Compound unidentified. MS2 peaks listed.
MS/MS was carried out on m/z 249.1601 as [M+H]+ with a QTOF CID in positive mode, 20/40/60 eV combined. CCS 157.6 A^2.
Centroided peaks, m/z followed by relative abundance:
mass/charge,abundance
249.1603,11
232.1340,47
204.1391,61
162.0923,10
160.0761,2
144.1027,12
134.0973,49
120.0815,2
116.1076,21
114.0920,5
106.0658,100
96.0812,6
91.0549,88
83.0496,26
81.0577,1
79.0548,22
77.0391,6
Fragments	232.1340 C14H18NO2+; 204.1391 C13H18NO+; 134.0973 C9H12N+; 106.0658 C7H8N+; 91.0549 C7H7+
Neutral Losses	H3N (ammonia) to 232.1340, CH3NO (formamide (or NH3 + CO)) to 204.1391
Diagnostic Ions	91.0549 = benzyl/tropylium, 77.0391 = phenyl
Formula	C14H20N2O2
Smiles	CN(CC1CCOC1)C(=O)C(N)c1ccccc1
